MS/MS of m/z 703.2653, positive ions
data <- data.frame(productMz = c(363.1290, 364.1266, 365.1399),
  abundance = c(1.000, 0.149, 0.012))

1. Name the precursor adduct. [2M+Na]+
2. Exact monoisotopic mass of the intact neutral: 340.1372
3. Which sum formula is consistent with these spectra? C13H15F3N8
4. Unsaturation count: 9
5. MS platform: Bruker timsTOF Pro 2
6. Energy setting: 40 eV
7. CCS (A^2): 269.6
